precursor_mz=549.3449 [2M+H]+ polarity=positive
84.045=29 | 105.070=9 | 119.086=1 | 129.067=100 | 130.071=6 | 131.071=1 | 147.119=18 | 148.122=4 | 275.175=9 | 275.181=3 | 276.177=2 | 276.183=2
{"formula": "C16H22N2O2", "fragments": "275.175 C16H23N2O2+; 147.119 C11H15+; 129.067 C5H9N2O2+; 105.070 C8H9+; 84.045 C4H6NO+", "smiles": "Cc1ccccc1CC(C)(C)NC(=O)C1CCC(=O)N1", "name": "N-[2-methyl-1-(2-methylphenyl)propan-2-yl]-5-oxopyrrolidine-2-carboxamide", "instrument": "Bruker timsTOF Pro 2", "collision_energy": "40 eV", "ccs": "228.2"}
